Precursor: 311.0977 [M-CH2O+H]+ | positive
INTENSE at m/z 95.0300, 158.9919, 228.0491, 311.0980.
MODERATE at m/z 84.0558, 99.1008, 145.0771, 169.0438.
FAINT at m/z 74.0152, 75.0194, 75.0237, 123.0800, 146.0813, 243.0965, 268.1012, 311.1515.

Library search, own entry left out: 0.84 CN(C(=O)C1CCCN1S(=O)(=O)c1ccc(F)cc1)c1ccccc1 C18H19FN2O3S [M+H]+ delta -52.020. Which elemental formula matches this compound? C14H17FN4O3S. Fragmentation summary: 228.0491 C10H11FNO2S+, 158.9919 C6H4FO2S+, 95.0300 C6H4F+, 84.0558 C3H6N3+. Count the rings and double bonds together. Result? 8. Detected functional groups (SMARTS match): methoxy, sulfonamide, benzene ring, pyrrolidine, aryl fluoride. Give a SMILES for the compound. COC1CC(c2nncn2C)N(S(=O)(=O)c2cccc(F)c2)C1. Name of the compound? 3-[(2S,4R)-1-(3-fluorobenzenesulfonyl)-4-methoxypyrrolidin-2-yl]-4-methyl-4H-1,2,4-triazole. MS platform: Bruker timsTOF Pro 2. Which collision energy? stepped 20/40/60 eV. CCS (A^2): 165.5.
